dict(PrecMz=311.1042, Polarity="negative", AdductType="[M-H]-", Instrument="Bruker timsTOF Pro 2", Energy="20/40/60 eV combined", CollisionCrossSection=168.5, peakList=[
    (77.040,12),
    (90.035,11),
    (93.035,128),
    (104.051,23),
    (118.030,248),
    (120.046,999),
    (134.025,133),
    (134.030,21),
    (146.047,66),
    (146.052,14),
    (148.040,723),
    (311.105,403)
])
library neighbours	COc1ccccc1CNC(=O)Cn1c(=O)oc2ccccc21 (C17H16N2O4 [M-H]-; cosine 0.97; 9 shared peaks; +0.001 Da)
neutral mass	312.1110
candidate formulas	C17H16N2O4 (+1.5 ppm), C11H22Cl2N4O2 (-1.6 ppm), C17H16F4O (-7.2 ppm), C10H21FN4O2S2 (+7.9 ppm), C13H22ClFO5 (-8.0 ppm); 52 CHNOPSFCl formulas within 10 ppm
formula	C17H16N2O4
fragments	148.040 C8H6NO2-; 120.046 C7H6NO-; 118.030 C7H4NO-
class	Organoheterocyclic compounds / Benzoxazoles
smiles	COc1cccc(CNC(=O)Cn2c(=O)oc3ccccc32)c1
